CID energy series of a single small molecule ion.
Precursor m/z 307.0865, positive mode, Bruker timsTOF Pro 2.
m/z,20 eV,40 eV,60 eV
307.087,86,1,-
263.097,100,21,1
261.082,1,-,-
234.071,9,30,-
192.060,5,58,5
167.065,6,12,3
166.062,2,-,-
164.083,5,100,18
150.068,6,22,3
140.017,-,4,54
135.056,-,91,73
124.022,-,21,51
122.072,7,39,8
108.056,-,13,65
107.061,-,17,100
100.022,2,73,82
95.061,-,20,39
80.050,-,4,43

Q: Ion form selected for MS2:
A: [M+H]+
Q: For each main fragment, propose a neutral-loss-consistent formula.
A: 263.097 C12H15N4OS+, 167.065 C8H11N2S+, 164.083 C8H10N3O+, 150.068 C7H8N3O+, 140.017 C6H6NOS+, 135.056 C7H7N2O+, 124.022 C6H6NS+, 122.072 C6H8N3+
Q: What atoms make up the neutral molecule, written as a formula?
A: C13H14N4O3S
Q: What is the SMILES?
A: Cc1csc(C2CN(c3cc(C(=O)O)ncn3)CCO2)n1
Q: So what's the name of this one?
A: 6-[2-(4-methyl-1,3-thiazol-2-yl)morpholin-4-yl]pyrimidine-4-carboxylic acid
